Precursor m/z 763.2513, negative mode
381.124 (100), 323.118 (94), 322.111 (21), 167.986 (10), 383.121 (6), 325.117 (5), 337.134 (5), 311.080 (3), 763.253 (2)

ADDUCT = [2M-H]-
FORMULA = C18H23ClN2O5
GROUPS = carboxylic acid; amide; benzene ring; piperidine; aryl chloride
SMILES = CCCC(=O)N1CCCCC1C(=O)Nc1ccc(OCC(=O)O)c(Cl)c1
INSTRUMENT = Bruker timsTOF Pro 2
COLLISION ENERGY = stepped 20/40/60 eV
CCS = 259.9
